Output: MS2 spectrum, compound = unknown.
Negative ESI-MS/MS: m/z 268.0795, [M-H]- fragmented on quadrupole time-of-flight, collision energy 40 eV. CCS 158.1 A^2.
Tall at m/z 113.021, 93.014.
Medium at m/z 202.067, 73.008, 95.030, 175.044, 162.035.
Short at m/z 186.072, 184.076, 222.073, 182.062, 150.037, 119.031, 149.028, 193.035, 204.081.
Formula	C13H13F2NO3
Smiles	O=C(O)C1CCCCN1C(=O)c1cc(F)ccc1F
